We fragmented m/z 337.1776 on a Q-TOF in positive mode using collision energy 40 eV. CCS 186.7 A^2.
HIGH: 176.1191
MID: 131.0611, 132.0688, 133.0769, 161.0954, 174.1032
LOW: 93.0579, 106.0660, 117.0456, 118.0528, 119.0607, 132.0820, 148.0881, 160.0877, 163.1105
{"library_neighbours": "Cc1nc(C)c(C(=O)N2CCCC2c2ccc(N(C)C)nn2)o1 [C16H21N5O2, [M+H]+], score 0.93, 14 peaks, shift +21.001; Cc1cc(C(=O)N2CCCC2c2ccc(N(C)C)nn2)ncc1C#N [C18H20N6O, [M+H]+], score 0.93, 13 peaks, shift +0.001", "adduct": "[M+H]+", "formula": "C18H20N6O", "smiles": "O=C(c1ccc(C#N)c(C)n1)N1CCCC1c1ccc(N(C)C)nn1"}
